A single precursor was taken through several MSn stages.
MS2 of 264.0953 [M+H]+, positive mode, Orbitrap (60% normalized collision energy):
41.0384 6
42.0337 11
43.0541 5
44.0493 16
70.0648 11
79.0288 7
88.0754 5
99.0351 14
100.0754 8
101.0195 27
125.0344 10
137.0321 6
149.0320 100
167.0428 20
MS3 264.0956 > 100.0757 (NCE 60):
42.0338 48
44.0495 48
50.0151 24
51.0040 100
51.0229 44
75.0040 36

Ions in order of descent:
C10H13F3N3O2+ -(C5H3F3N2O)-> C5H10NO+
{"formula": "C10H12F3N3O2", "smiles": "O=C(Cn1ccc(C(F)(F)F)n1)N1CC(CO)C1"}
